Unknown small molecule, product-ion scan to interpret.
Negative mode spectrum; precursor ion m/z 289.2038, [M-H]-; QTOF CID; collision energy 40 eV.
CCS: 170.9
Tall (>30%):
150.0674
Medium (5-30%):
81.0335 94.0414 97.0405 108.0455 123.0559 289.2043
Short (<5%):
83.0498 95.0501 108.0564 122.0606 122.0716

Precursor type [M-H]-; M(neutral) = 289.2038 + 1.0073 = 290.2111 Da.
Elemental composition C16H26N4O (+1.4 ppm, RDBE 6), picked from 7 formulas within 10 ppm.
Fragment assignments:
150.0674 C7H8N3O-, loss of C9H17N
122.0716 C6H8N3-, loss of C10H17NO
108.0455 C6H6NO-, loss of C10H19N3
94.0414 C4H4N3-, loss of C12H21NO
83.0498 C5H7O-, loss of C11H18N4
81.0335 C5H5O-, loss of C11H20N4
These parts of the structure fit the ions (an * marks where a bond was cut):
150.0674 *C(=O)CCCCc1c[nH]nn1
122.0716 *CCCCc1c[nH]nn1
94.0414 *CCc1c[nH]nn1
83.0498 *CCCCC(*)=O
The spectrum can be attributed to 1-{7-methyl-2-azaspiro[4.4]nonan-2-yl}-5-(1H-1,2,3-triazol-4-yl)pentan-1-one, C16H26N4O, CC1CCC2(CCN(C(=O)CCCCc3c[nH]nn3)C2)C1.
No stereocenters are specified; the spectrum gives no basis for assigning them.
